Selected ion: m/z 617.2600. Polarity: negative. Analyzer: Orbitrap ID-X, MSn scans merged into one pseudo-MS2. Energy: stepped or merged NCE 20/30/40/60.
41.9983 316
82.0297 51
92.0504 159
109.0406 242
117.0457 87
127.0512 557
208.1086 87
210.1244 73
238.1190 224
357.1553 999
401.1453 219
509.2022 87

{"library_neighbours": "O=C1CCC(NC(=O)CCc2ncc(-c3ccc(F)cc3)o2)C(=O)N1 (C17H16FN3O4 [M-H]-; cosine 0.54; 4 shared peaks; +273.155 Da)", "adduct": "[M-H]-", "neutral_mass": "618.2690", "formula": "C33H38N4O8", "precursor_ion": "C33H37N4O8-", "rdbe": "17", "groups": "carboxylic acid, amide, carbamate, benzene ring", "smiles": "O=C(CCC(NC(=O)OCc1ccccc1)C(=O)O)NCCCCC(NC(=O)OCc1ccccc1)C(=O)Nc1ccccc1"}
